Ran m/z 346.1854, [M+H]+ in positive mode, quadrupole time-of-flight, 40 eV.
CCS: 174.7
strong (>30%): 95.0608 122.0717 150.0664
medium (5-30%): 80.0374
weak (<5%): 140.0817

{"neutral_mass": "345.1776", "candidate_formulas": "C15H22F3N5O (+1.4 ppm), C12H24ClN9O (-3.2 ppm), C14H27ClF3N3O (-3.9 ppm), C11H29Cl2N7O (-8.5 ppm); 39 CHNOPSFCl formulas within 10 ppm", "formula": "C15H22F3N5O", "fragments": "150.0664 C7H8N3O+, 122.0717 C6H8N3+, 80.0374 C4H4N2+", "name": "N,N-dimethyl-5-[6-methyl-4-(2,2,2-trifluoroethyl)-1,4-diazepane-1-carbonyl]pyrazin-2-amine", "smiles": "CC1CN(CC(F)(F)F)CCN(C(=O)c2cnc(N(C)C)cn2)C1"}
